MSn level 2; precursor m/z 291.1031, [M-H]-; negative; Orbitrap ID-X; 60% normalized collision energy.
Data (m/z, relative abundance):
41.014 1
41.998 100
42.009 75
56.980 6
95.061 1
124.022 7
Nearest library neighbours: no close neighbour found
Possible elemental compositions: C12H16N6OS (-0.9 ppm), C19H16O3 (+1.5 ppm), C14H17ClN4O (+4.4 ppm); 18 CHNOPSFCl formulas within 5 ppm
Neutral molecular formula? C12H16N6OS
Anyone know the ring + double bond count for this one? 8
Enter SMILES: CC(C)C(NC(=O)c1csc(C2CC2)n1)c1nn[nH]n1
